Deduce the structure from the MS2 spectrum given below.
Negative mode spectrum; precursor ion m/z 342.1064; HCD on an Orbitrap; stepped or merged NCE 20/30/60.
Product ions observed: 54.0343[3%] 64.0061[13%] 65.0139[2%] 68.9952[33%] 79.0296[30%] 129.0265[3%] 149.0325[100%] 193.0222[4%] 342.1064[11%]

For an [M-H]- ion, the uncharged species has mass 342.1064 + 1.0073 = 343.1137 Da.
5 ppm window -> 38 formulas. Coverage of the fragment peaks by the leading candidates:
C10H17ClF3N7O +0.5 ppm, 100%
C15H16F3N3O3 -2.0 ppm, 100%
C8H13F4N9O2 +2.5 ppm, 100%
Equal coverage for C15H16F3N3O3 and C8H13F4N9O2 in the MS/MS; the formula we report is C15H16F3N3O3 (-2.0 ppm, RDBE 8).
Diagnostic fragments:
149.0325 C5H4F3N2-, loss of C10H11NO3
129.0265 C5H3F2N2-, loss of C10H12FNO3
79.0296 C4H3N2-, loss of C11H12F3NO3
68.9952 CF3-, loss of C14H15N3O3
The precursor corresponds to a C15H16F3N3O3 species with structure COc1ccc(CNC(=O)c2cc(C(F)(F)F)nn2C)c(OC)c1.
